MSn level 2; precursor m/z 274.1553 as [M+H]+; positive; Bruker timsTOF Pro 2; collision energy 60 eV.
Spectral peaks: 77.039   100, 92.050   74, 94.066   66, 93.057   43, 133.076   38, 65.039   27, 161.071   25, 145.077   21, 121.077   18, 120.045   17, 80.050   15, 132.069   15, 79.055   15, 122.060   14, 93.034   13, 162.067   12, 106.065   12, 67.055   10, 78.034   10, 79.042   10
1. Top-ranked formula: C15H19N3O2
2. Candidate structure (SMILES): Cc1ncc(C(=O)N2CC(O)C3(CC3)C2)c(C2CC2)n1
